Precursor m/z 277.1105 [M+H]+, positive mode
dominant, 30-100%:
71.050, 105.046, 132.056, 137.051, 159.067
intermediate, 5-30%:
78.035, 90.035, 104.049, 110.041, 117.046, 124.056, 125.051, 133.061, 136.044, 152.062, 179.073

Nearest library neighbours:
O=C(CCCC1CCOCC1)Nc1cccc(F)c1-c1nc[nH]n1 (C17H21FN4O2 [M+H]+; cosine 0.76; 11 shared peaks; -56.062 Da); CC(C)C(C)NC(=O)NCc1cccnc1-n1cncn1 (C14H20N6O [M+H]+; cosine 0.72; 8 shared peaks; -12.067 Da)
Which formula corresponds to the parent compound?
C13H13FN4O2
What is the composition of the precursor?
C13H14FN4O2+
Peak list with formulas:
179.073 C8H8FN4+; 159.067 C8H7N4+; 124.056 C7H7FN+; 110.041 C6H5FN+; 71.050 C4H7O+
Elucidated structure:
O=C(Nc1cccc(F)c1-c1nc[nH]n1)C1CCCO1
Annotated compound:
(2R)-N-[3-fluoro-2-(1H-1,2,4-triazol-3-yl)phenyl]oxolane-2-carboxamide
Which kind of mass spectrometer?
Bruker timsTOF Pro 2
Collision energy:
60 eV
Collision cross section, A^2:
158.2
